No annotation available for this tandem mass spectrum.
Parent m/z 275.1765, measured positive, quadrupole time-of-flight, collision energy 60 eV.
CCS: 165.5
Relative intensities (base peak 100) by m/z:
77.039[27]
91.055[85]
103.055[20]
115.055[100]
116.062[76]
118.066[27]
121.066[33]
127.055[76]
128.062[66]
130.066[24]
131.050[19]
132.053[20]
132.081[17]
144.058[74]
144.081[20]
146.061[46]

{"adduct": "[M+H]+", "neutral_mass": "274.1681", "formula": "C16H22N2O2", "groups": "amide, methoxy, tertiary amine, benzene ring, pyrrolidine", "smiles": "COc1cccc(C2C(NC(C)=O)CCN2C2CC2)c1"}
